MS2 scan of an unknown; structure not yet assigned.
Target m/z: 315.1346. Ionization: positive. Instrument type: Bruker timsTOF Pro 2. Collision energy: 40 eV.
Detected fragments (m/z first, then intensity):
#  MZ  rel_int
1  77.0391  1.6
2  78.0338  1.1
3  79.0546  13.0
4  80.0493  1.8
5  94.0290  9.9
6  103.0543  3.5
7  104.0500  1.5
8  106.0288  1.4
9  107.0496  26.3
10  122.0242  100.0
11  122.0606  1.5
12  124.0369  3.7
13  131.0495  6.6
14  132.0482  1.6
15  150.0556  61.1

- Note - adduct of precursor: [M+H]+
- Molecular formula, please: C17H18N2O4
- Best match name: 3-[(2-ethoxypyridin-3-yl)formamido]-3-phenylpropanoic acid
- Propose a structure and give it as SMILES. CCOc1ncccc1C(=O)NC(CC(=O)O)c1ccccc1
